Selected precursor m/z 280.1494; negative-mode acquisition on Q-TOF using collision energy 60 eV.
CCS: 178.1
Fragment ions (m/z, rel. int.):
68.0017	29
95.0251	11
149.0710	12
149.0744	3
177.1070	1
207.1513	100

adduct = [M-H]-
formula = C14H23N3OS
smiles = CCCCC1CCC(C(=O)Nc2nnc(C)s2)CC1
